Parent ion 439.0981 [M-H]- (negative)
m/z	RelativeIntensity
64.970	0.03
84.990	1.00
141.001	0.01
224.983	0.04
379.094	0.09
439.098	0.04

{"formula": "C17H23F3N2O4S2", "precursor_ion": "C17H22F3N2O4S2-", "smiles": "O=S(=O)(NCC1(N2CCSCC2)CCOCC1)c1ccccc1OC(F)(F)F", "instrument": "Orbitrap ID-X", "collision_energy": "NCE 45"}
